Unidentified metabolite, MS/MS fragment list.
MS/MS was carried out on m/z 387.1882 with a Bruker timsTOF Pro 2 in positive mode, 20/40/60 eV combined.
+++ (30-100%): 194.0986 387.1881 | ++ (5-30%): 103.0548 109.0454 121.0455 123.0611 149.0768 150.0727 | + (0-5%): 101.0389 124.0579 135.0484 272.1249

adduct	[M+H]+
formula	C22H24F2N2O2
smiles	O=C(NCC1(c2ccc(F)cc2)CC1)C(c1ccccc1F)N1CCOCC1
